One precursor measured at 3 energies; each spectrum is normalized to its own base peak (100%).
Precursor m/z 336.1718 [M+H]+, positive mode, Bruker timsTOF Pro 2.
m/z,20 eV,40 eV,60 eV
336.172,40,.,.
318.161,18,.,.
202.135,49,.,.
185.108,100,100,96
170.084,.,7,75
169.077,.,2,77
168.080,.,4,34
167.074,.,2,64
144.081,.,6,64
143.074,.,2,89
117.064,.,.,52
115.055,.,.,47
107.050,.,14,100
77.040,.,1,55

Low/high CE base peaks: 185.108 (C12H13N2+) / 107.050 (C7H7O+).
1. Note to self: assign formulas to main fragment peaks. 318.161 C20H20N3O+; 202.135 C12H16N3+; 185.108 C12H13N2+; 170.084 C11H10N2+; 169.077 C11H9N2+; 168.080 C12H10N+; 167.074 C12H9N+; 107.050 C7H7O+
2. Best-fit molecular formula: C20H21N3O2
3. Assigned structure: Cc1cc(C)n(-c2ccccc2CNC(=O)Cc2ccccc2O)n1
